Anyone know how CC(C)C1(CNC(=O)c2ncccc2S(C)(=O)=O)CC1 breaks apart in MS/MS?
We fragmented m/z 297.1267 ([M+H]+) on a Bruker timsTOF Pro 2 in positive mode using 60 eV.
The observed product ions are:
mz 65.0390 intens 4 (C5H5+), mz 68.0502 intens 13 (C4H6N+), mz 70.9956 intens 5, mz 78.0341 intens 13 (C5H4N+), mz 79.0422 intens 5 (C5H5N+), mz 80.0501 intens 100 (C5H6N+), mz 82.0293 intens 24, mz 83.0369 intens 14, mz 85.0113 intens 6, mz 92.0498 intens 29 (C6H6N+), mz 93.0219 intens 10, mz 94.0294 intens 23 (C5H4NO+), mz 98.0062 intens 73 (C4H4NS+), mz 100.0222 intens 27 (C4H6NS+), mz 108.0448 intens 65 (C6H6NO+), mz 109.0154 intens 4, mz 110.0059 intens 6 (C5H4NS+), mz 126.0015 intens 4 (C5H4NOS+), mz 128.0170 intens 14 (C5H6NOS+), mz 184.0054 intens 5 (C7H6NO3S+)
